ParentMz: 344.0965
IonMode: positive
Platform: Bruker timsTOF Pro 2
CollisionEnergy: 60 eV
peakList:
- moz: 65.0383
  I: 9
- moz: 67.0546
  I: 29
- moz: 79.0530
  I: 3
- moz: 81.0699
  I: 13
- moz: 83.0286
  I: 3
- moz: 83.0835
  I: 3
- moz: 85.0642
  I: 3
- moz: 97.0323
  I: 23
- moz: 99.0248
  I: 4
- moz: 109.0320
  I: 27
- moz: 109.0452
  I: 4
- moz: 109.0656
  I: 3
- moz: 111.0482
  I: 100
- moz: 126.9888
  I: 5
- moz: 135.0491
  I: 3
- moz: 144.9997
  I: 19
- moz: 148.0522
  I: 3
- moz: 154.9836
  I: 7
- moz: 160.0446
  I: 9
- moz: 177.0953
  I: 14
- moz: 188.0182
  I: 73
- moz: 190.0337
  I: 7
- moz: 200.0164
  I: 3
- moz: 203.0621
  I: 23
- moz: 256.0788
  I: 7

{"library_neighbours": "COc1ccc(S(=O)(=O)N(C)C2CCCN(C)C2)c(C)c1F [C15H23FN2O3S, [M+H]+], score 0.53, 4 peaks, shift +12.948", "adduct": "[M+H]+", "formula": "C15H18FNO5S", "precursor_ion": "C15H19FNO5S+", "fragments": "190.0337 C7H9FNO2S+; 188.0182 C7H7FNO2S+; 154.9836 C6H2FNOS+; 144.9997 C5H4FNOS+; 126.9888 C5H2FNS+; 81.0699 C6H9+; 67.0546 C5H7+; 65.0383 C5H5+", "smiles": "c1(S(C)(=O)=O)ccc(F)c(NC(=O)CC2(C(=O)O)CCCC2)c1"}
